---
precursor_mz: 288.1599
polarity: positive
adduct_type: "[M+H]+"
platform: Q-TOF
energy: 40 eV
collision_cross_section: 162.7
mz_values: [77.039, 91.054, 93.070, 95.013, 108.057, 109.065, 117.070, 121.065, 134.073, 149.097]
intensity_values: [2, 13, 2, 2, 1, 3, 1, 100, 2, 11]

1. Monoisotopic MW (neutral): 287.1521
2. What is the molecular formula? C17H21NO3
3. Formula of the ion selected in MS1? C17H22NO3+
4. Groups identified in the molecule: amide, methoxy, benzene ring, furan
5. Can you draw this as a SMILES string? CCN(C(=O)c1ccoc1)C(C)Cc1ccc(OC)cc1
